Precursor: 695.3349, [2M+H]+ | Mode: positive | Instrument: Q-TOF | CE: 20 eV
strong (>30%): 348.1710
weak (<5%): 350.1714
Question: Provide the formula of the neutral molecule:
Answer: C21H21N3O2
Question: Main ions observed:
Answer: 348.1710 C21H22N3O2+
